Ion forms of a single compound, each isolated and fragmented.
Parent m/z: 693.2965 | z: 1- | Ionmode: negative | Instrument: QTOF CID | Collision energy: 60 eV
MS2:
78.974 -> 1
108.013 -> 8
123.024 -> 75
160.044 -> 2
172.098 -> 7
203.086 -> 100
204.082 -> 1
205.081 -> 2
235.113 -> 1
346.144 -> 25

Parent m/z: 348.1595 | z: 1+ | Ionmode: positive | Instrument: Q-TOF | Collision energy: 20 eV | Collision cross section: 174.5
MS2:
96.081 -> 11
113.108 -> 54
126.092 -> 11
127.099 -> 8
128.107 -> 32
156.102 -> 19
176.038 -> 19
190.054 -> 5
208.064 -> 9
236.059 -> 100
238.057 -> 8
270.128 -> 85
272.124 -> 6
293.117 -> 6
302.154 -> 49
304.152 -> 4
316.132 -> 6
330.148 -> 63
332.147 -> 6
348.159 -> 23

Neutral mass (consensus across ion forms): 347.1519 from 693.2965 as [2M-H]-; 347.1522 from 348.1595 as [M+H]+
formula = C14H25N3O5S
fragments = from the [2M-H]- precursor, 346.144 C14H24N3O5S-, 203.086 C8H15N2O2S-, 172.098 C8H14NO3-, 123.024 C2H7N2O2S-, 108.013 C2H6NO2S-
name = 1-[(2-cyano-2-methylethyl)(ethyl)sulfamoyl]-4-(methoxymethyl)piperidine-4-carboxylic acid
smiles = CCN(CC(C)C#N)S(=O)(=O)N1CCC(COC)(C(=O)O)CC1
